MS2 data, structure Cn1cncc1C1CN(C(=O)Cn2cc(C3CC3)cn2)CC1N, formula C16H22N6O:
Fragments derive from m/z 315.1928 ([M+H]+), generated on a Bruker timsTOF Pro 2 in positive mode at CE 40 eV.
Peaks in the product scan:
* 95.0616/10 [C5H7N2+]
* 109.0771/100 [C6H9N2+]
* 121.0770/63 [C7H9N2+]
* 133.0772/6 [C8H9N2+]
* 135.0930/7 [C8H11N2+]
* 150.1035/12 [C8H12N3+]
